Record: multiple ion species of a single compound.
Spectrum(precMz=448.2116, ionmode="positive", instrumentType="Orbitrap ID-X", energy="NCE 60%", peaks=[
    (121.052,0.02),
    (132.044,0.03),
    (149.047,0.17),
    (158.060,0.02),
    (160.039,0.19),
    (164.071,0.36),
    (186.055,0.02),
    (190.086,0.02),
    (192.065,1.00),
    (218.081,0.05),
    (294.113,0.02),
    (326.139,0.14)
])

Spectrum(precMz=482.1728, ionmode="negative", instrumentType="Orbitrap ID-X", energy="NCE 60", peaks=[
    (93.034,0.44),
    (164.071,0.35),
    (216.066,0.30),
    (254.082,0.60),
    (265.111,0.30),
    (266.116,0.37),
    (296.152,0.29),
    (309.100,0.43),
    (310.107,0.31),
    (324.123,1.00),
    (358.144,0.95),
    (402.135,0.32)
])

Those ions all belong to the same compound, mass 447.2043 from 448.2116 as [M+H]+, 447.2034 from 482.1728 as [M+Cl]-.
1. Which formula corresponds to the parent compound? C27H29NO5
2. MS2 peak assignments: from the [M+Cl]- precursor, 358.144 C23H20NO3-, 324.123 C19H18NO4-, 309.100 C18H15NO4-, 254.082 C15H12NO3-, 93.034 C6H5O-
3. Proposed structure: CCOc1ccc(C2C(C(=O)OC)=C(C)NC3=C2C(=O)CC(c2ccc(OC)cc2)C3)cc1
